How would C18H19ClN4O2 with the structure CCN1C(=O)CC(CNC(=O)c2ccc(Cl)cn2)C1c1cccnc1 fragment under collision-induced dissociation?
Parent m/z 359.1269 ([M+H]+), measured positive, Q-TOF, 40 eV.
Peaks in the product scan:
mz,intensity,formula
111.995,627,C5H3ClN+
118.066,176,C8H8N+
130.066,183,C9H8N+
132.082,257,C9H10N+
139.990,975,C6H3ClNO+
146.061,183,C9H8NO+
169.017,378,C7H6ClN2O+
191.119,999,C11H15N2O+
